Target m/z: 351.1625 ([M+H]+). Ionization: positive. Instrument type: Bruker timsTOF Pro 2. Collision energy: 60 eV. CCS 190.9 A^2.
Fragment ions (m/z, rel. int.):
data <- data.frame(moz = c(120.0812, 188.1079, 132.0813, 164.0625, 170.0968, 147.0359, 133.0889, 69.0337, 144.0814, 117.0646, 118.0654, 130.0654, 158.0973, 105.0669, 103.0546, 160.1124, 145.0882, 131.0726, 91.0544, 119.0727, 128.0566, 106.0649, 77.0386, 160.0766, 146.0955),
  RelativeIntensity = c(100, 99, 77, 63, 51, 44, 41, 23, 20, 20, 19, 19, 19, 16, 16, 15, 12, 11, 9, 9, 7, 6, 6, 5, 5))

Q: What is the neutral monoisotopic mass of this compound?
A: 350.1543
Q: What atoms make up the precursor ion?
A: C20H20FN4O+
Q: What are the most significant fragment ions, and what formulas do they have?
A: 188.1079 C12H14NO+; 132.0813 C9H10N+; 120.0812 C8H10N+
Q: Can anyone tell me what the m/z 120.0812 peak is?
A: C8H10N+
Q: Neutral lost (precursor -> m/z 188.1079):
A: C8H6FN3
Q: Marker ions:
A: 91.0544 = benzyl/tropylium
Q: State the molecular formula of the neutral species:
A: C20H19FN4O
Q: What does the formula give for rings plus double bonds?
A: 13
Q: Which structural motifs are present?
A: lactam; benzene ring; pyrimidine; aryl fluoride
Q: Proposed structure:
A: CC(Nc1ncnc2c(F)cccc12)c1ccc(N2CCCC2=O)cc1
Q: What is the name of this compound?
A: 1-(4-{1-[(8-fluoroquinazolin-4-yl)amino]ethyl}phenyl)pyrrolidin-2-one
